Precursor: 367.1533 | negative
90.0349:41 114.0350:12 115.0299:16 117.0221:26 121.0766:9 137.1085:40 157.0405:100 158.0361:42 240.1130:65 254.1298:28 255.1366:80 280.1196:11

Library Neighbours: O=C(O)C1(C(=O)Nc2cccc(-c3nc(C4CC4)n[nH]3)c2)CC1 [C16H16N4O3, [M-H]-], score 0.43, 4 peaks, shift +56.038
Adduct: [M-H]-
Formula: C18H20N6O3
Rdbe: 12
Smiles: Cn1nc(C(C)(C)C)cc1C(=O)Nc1cccc(-n2cc(C(=O)O)nn2)c1
Instrument: Bruker timsTOF Pro 2
Collision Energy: 60 eV
Ccs: 199.7
